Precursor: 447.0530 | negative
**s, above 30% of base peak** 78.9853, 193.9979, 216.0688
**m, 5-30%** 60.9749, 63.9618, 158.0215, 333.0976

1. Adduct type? [M+Cl]-
2. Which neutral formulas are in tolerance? C16H20ClF3N2O3S (+0.2 ppm), C15H9F5N8O (+4.0 ppm), C10H25ClN4O7S2 (-4.2 ppm); 129 CHNOPSFCl formulas within 5 ppm
3. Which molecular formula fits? C16H20ClF3N2O3S
4. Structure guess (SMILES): CS(=O)(=O)N(CC(=O)Nc1cc(C(F)(F)F)ccc1Cl)C1CCCCC1
5. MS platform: Orbitrap ID-X
6. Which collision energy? 60% (normalized)
